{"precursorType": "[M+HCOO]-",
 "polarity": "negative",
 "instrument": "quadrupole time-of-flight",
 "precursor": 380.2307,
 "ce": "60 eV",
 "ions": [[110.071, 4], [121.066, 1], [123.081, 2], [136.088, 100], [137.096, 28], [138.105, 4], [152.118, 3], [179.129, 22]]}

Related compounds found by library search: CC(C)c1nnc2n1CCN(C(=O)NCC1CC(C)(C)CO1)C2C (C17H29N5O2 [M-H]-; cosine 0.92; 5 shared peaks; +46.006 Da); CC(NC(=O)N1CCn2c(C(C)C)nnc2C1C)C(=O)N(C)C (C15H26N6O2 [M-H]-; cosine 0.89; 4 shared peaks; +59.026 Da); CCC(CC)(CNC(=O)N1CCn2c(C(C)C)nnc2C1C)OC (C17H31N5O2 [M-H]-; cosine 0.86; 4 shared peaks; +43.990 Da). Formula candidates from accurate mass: C17H29N5O2 (+1.1 ppm), C15H28F3N5 (+8.4 ppm), C14H33N5O2S (-8.9 ppm); 11 CHNOPSFCl formulas within 10 ppm. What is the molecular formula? C17H29N5O2. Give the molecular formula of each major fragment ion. 138.105 C7H12N3-; 136.088 C7H10N3-; 110.071 C5H8N3-. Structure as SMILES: CC1CC(CNC(=O)N2CCn3c(C(C)C)nnc3C2C)CCO1.
